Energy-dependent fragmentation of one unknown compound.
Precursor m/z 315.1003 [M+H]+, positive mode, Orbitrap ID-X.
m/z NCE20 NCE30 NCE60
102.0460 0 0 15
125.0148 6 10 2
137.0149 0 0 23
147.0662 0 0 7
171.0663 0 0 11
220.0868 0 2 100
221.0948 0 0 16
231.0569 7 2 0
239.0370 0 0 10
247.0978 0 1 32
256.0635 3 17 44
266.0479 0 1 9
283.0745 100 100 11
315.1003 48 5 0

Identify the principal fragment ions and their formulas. 283.0745 C15H12ClN4+, 247.0978 C15H11N4+, 171.0663 C9H7N4+, 137.0149 C8H6Cl+, 125.0148 C7H6Cl+, 102.0460 C8H6+. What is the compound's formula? C16H15ClN4O. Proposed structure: n1cnc2ncccc2c1NCC(OC)c1ccccc1Cl.
